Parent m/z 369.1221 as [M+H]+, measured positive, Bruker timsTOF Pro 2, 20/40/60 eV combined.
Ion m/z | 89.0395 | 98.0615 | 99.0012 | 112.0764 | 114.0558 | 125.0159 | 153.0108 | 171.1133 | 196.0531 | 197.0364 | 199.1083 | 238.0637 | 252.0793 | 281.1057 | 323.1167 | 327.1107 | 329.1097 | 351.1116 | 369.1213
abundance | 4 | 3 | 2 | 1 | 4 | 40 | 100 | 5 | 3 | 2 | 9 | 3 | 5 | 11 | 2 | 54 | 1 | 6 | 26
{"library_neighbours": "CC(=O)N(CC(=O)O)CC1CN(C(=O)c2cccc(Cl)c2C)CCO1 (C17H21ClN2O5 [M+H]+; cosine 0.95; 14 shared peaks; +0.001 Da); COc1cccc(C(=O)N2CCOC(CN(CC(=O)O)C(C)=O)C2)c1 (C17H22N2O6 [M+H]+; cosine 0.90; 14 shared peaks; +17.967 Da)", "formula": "C17H21ClN2O5", "neutral_losses": "C2H2O (ketene) to 327.1107", "diagnostic_ions": "125.0159 = chlorobenzyl", "smiles": "CC(=O)N(CC(=O)O)CC1CN(C(=O)c2ccc(Cl)c(C)c2)CCO1"}
